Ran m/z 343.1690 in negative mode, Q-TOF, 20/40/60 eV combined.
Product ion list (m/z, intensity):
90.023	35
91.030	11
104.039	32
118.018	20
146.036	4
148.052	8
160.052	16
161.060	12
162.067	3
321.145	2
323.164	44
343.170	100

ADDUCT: [M-H]-
FORMULA: C17H21FN6O
SMILES: CN(CC1CC(F)CN1Cc1cnn(C)c1)C(=O)c1cc(C#N)c[nH]1
